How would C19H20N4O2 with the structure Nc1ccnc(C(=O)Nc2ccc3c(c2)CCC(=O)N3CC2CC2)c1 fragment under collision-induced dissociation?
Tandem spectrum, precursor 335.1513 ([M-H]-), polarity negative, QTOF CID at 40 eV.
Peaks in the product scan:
Big peaks (above 30% of base peak): 93.0465,187.0524,251.0935,252.0991. Mid-size peaks (5-30%): 224.0836,241.0971,280.1006,335.1526. Small peaks (below 5%): 144.0447,171.0558,172.0393,184.0645,184.0730,185.0443,185.0719,238.1010.
Collision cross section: 192.1
